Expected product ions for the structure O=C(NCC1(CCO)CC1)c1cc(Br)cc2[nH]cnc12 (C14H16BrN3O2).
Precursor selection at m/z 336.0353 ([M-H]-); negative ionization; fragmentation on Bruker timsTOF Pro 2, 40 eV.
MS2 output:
MZ        Relative  Ion
78.9187   51        Br-
193.9478  4         C7H3BrN2-
194.9560  100       C7H4BrN2-
237.9615  5         C8H5BrN3O-
306.0224  7         C13H13BrN3O-
318.0251  4         C14H13BrN3O-
334.0193  7
336.0341  80        C14H15BrN3O2-
Collision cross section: 167.4
